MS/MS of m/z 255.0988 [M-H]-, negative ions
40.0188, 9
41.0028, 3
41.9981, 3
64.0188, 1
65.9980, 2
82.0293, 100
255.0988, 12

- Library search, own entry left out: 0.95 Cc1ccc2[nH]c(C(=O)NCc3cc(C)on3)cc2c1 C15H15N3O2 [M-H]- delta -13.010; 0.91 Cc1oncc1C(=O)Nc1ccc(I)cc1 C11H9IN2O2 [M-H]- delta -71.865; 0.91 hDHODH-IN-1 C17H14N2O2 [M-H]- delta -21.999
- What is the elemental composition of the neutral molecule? C11H16N2O5
- What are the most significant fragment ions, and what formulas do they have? 82.0293 C4H4NO-, 41.9981 CNO-, 41.0028 C2HO-, 40.0188 C2H2N-
- Suggested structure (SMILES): COCC(C)(CC(=O)O)NC(=O)c1cc(C)on1
- MS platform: Orbitrap ID-X
- Which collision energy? NCE 15/20/60 merged
